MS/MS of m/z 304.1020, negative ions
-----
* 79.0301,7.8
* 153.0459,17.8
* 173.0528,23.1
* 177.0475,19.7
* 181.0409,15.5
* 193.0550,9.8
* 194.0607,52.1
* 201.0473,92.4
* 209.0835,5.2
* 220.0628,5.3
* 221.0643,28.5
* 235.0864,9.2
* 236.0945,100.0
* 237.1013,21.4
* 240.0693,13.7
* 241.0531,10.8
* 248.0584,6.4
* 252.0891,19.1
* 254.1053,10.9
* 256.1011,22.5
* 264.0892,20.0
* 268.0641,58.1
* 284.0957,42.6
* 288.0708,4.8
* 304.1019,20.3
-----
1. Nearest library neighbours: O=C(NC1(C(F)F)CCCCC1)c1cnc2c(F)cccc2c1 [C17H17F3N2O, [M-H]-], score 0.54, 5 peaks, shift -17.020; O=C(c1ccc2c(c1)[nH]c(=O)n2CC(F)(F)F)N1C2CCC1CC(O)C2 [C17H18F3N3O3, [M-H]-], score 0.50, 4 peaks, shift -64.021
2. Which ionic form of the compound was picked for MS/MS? [M-H]-
3. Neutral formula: C14H13F2N5O
4. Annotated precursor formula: C14H12F2N5O-
5. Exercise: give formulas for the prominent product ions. 284.0957 C14H11FN5O-; 268.0641 C13H7FN5O-; 264.0892 C14H10N5O-; 254.1053 C13H12N5O-; 252.0891 C13H10N5O-; 240.0693 C12H7FN5-; 236.0945 C13H10N5-; 235.0864 C13H9N5-
6. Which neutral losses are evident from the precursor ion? FH (hydrogen fluoride) to 284.0957
7. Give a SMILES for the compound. Cc1ccc(Nc2ncnc3c2cnn3C)cc1OC(F)F
8. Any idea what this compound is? N-[3-(difluoromethoxy)-4-methylphenyl]-1-methyl-1H-pyrazolo[3,4-d]pyrimidin-4-amine
9. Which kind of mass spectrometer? Bruker timsTOF Pro 2
10. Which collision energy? 40 eV
11. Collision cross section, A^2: 168.5
